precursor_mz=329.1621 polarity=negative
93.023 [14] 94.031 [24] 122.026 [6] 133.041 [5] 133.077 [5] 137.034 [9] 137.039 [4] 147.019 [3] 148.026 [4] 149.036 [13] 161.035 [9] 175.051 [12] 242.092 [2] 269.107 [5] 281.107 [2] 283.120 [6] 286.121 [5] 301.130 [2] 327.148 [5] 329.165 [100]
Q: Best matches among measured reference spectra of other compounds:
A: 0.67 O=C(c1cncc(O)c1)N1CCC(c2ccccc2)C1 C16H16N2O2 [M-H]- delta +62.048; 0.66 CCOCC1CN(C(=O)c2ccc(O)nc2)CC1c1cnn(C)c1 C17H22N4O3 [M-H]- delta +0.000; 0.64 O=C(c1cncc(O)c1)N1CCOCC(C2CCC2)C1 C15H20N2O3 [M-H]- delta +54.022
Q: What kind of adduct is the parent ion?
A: [M-H]-
Q: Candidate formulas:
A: C17H22N4O3 (+0.6 ppm), C15H27N2O4P (-4.4 ppm), C11H24F2N4O5 (-6.4 ppm), C15H19FN8 (-6.9 ppm); 40 CHNOPSFCl formulas within 10 ppm
Q: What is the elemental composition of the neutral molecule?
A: C17H22N4O3
Q: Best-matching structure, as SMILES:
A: c1(O)cncc(C(=O)N2CC(COCC)C(c3cnn(C)c3)C2)c1
Q: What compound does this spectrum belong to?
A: 5-[(3S,4R)-3-(ethoxymethyl)-4-(1-methyl-1H-pyrazol-4-yl)pyrrolidine-1-carbonyl]pyridin-3-ol
Q: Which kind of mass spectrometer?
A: Bruker timsTOF Pro 2
Q: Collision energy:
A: 40 eV
Q: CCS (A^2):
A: 186.0
